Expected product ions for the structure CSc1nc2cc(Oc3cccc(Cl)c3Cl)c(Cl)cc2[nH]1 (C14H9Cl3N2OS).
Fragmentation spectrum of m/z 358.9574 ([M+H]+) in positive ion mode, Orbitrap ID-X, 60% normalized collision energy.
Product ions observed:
163.0326	8	C8H7N2S+
165.0215	16
170.9780	11	C6H4ClN2S+
198.0014	10
198.9728	35	C7H4ClN2OS+
242.0241	9	C13H7ClN2O+
250.9899	14
273.9963	100	C13H7ClN2OS+
